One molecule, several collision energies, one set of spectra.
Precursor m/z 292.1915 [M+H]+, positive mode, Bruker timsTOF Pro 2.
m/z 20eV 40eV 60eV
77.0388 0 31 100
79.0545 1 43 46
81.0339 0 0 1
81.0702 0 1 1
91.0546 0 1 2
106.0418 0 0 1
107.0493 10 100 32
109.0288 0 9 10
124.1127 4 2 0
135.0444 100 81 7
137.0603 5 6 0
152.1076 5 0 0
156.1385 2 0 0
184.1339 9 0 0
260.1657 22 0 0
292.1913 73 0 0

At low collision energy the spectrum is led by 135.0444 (C8H7O2+); at high energy, 77.0388 (C6H5+) takes over.
Question: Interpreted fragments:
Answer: 260.1657 C16H22NO2+; 135.0444 C8H7O2+; 109.0288 C6H5O2+; 107.0493 C7H7O+; 79.0545 C6H7+; 77.0388 C6H5+
Question: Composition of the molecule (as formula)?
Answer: C17H25NO3
Question: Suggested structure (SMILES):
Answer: C1CCCC(CCOC)CN1C(=O)c1ccoc1C1CC1
